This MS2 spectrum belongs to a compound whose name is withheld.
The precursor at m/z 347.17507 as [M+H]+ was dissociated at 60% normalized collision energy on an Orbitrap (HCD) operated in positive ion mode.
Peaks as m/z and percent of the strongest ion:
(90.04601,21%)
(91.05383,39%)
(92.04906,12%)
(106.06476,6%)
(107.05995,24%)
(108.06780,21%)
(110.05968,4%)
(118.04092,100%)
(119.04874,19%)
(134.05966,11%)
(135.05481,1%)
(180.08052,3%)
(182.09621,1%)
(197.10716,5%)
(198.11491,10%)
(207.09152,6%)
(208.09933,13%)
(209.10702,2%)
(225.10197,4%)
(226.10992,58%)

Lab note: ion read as [M+H]+, so M = 347.17507 - 1.0073 = 346.1678 Da.
Only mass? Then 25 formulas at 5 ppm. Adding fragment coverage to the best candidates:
C12H20F2N8O2 +0.2 ppm, 100%
C22H22N2O2 -1.0 ppm, 100%
C13H24FN6O2P -1.3 ppm, 99%
C15H19FN8O +3.5 ppm, 100%
Fragment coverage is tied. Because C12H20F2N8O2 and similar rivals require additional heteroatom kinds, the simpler C22H22N2O2 is chosen (-1.0 ppm; RDBE 13).
Working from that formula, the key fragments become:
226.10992 C14H14N2O+, loss of C8H9O
118.04092 C8H6O+, loss of C14H17N2O
108.06780 C6H8N2+, loss of C16H15O2
107.05995 C6H7N2+, loss of C16H16O2
91.05383 C7H7+, loss of C15H16N2O2; benzyl/tropylium
Fragment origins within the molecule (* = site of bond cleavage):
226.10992 *Cc1ccc(C(=O)NCc2cccnc2)cc1
118.04092 *Cc1ccc(C(*)=O)cc1
108.06780 *NCc1cccnc1
107.05995 *NCc1cccnc1
Hit: 4-[(3,4-dimethylphenoxy)methyl]-N-(pyridin-3-ylmethyl)benzamide, C22H22N2O2, Cc1ccc(OCc2ccc(C(=O)NCc3cccnc3)cc2)cc1C
